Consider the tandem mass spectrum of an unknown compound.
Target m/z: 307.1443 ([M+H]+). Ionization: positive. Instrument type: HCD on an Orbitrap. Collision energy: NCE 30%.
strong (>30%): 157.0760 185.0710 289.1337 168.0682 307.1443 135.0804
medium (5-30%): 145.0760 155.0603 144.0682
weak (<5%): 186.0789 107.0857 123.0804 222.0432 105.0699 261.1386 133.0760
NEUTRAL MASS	306.1368
PRECURSOR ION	C19H19N2O2+
NEUTRAL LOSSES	H2O (water) to 289.1337
FORMULA	C19H18N2O2
GROUPS	amide, benzene ring, pyridine
SMILES	c1c(C)cc(C)cc1OCC(=O)Nc1cccc2cccnc12
NAME	2-(3,5-dimethylphenoxy)-N-(quinolin-8-yl)acetamide
